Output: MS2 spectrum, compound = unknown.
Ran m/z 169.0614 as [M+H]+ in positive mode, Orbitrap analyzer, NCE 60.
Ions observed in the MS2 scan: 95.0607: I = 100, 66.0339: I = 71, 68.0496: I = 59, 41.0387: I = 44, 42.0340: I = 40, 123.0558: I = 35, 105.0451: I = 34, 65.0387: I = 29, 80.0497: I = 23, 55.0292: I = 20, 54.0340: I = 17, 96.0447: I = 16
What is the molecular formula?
C7H8N2O3
Putative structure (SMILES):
Cc1ccc(=O)n(CC(=O)O)n1
